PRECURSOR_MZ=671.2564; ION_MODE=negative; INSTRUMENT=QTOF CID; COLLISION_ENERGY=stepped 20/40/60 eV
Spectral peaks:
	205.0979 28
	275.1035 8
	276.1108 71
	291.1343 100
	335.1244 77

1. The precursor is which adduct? [2M-H]-
2. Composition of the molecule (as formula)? C16H20N2O6
3. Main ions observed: 335.1244 C16H19N2O6-; 291.1343 C15H19N2O4-; 205.0979 C11H13N2O2-
4. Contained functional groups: carboxylic acid, amide, methoxy, benzene ring
5. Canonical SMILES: COCC(=O)N1CCc2c(NC(=O)C(C)(OC)C(=O)O)cccc21
